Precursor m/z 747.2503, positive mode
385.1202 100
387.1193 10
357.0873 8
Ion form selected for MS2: [2M+Na]+. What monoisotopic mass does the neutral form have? 362.1300. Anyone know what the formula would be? C18H22N2O4S. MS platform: Bruker timsTOF Pro 2. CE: 60 eV. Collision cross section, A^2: 265.7.
